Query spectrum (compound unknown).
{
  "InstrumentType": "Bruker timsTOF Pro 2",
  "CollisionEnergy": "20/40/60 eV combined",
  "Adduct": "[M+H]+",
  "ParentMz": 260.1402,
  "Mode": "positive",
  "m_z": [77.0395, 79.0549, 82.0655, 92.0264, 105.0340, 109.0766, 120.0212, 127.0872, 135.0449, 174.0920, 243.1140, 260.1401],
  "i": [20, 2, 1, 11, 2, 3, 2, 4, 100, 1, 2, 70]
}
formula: C14H17N3O2
groups: methoxy, secondary amine, benzene ring, piperidine
smiles: COc1ccccc1-c1nc(C2CCNCC2)no1
